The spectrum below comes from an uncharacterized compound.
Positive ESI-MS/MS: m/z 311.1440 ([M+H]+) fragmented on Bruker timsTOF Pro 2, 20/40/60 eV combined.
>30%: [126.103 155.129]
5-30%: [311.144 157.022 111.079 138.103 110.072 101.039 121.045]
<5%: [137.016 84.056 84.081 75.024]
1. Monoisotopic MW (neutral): 310.1361
2. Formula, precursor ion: C15H21ClFN4+
3. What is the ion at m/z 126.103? C6H12N3+
4. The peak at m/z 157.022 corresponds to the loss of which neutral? C7H14N4
5. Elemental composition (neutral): C15H20ClFN4
6. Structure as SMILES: CC(C)c1nnc(CNC(C)c2ccc(F)cc2Cl)n1C
7. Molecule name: [(1S)-1-(2-chloro-4-fluorophenyl)ethyl]({[4-methyl-5-(propan-2-yl)-4H-1,2,4-triazol-3-yl]methyl})amine
